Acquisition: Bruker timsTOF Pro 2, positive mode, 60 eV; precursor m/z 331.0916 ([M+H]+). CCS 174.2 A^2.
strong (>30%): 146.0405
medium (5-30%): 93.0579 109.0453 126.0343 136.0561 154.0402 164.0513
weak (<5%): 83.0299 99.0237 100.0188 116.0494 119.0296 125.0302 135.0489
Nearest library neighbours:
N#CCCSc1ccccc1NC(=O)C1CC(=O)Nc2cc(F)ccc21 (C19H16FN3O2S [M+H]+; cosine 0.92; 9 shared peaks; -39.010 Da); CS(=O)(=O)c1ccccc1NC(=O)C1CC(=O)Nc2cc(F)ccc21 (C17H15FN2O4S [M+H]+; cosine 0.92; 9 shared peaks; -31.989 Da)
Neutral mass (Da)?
330.0838
Formula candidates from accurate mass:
C17H15FN2O2S (+1.5 ppm), C16H17ClF2O3 (+2.7 ppm), C8H16ClFN6O5 (-3.5 ppm); 80 CHNOPSFCl formulas within 10 ppm
Give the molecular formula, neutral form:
C17H15FN2O2S
State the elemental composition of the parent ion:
C17H16FN2O2S+
Q: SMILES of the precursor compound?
CSc1ccccc1NC(=O)C1CC(=O)Nc2cc(F)ccc21
